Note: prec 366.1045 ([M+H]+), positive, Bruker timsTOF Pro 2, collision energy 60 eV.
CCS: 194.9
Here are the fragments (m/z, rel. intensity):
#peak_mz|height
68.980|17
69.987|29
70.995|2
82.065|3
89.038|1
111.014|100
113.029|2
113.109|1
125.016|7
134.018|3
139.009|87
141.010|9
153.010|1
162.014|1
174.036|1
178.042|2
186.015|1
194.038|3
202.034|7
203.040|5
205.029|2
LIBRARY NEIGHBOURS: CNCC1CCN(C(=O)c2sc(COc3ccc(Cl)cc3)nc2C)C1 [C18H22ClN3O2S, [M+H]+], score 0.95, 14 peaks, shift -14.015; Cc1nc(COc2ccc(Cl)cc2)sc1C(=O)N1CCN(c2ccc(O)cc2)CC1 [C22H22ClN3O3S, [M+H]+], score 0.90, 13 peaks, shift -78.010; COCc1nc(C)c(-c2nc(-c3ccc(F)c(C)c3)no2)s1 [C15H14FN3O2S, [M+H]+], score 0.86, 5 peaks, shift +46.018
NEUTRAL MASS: 365.0965
FORMULA: C17H20ClN3O2S
FRAGMENTS: 202.034 C11H8NOS+; 125.016 C7H6Cl+; 111.014 C5H5NS+
GROUPS: amide, primary amine, benzene ring, pyrrolidine, thiazole, aryl chloride
SMILES: Cc1nc(COc2ccc(Cl)cc2)sc1C(=O)N1CCC(CN)C1
NAME: 1-(1-{2-[(4-chlorophenoxy)methyl]-4-methyl-1,3-thiazole-5-carbonyl}pyrrolidin-3-yl)methanamine
